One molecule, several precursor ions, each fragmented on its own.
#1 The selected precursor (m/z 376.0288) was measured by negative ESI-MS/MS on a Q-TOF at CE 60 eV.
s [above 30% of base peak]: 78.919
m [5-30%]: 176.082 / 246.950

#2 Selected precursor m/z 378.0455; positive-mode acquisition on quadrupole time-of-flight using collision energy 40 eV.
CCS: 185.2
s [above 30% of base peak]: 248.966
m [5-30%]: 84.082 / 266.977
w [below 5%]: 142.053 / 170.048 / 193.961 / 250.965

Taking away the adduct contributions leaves 377.0361 from 376.0288 as [M-H]-, 377.0382 from 378.0455 as [M+H]+.
formula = C16H16BrN3O3
fragments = from the [M+H]+ precursor, 248.966 C10H6BrN2O+; 170.048 C10H6N2O+; 84.082 C5H10N+
smiles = O=C(O)C1CCCCN1C(=O)c1cn(-c2ccc(Br)cc2)cn1
